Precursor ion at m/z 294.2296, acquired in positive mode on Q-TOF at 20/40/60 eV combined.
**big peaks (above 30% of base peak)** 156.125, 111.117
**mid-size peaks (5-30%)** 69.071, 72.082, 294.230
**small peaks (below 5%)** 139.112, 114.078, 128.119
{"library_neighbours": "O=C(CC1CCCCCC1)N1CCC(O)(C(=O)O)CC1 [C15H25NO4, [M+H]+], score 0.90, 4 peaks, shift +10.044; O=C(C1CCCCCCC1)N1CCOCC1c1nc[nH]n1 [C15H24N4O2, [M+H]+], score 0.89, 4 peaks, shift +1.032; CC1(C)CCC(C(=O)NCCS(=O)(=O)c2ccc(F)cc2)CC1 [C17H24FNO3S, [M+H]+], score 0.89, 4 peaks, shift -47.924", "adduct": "[M+H]+", "formula": "C15H27N5O", "groups": "amide; long alkyl chain", "smiles": "C1CCCCC(C(=O)N(CCc2nn[nH]n2)C(C)C)CC1"}
